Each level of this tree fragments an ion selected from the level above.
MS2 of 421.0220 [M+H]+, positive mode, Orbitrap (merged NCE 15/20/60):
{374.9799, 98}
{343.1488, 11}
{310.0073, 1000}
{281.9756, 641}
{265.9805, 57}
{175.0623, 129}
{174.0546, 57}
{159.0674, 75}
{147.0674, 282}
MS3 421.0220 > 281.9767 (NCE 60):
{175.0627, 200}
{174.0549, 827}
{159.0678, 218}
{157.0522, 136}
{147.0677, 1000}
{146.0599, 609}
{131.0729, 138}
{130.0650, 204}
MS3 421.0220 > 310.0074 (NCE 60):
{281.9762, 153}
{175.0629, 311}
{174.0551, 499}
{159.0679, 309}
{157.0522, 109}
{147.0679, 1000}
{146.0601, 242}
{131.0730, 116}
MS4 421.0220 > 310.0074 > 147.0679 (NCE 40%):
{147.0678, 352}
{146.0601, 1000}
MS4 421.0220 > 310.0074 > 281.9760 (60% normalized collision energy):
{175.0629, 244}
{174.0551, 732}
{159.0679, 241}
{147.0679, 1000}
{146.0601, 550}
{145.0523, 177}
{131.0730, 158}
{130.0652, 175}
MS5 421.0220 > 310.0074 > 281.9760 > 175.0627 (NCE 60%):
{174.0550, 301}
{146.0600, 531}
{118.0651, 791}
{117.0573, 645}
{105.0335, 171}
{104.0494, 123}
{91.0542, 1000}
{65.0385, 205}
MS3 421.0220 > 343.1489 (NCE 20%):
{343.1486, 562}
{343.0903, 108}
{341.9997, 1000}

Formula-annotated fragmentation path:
C18H18BrN2O3S+ -(C7H9NS)-> C11H9BrNO3+
C18H18BrN2O3S+ -(C5H5NS)-> C13H13BrNO3+ -(C2H4)-> C11H9BrNO3+
- Assigned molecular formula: C18H17BrN2O3S
- Structure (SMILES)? CCOC(=O)c1c(CSc2ccccn2)n(C)c2cc(Br)c(O)cc12
- Compound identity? ethyl 6-bromo-5-hydroxy-1-methyl-2-[(pyridin-2-ylsulfanyl)methyl]-1H-indole-3-carboxylate
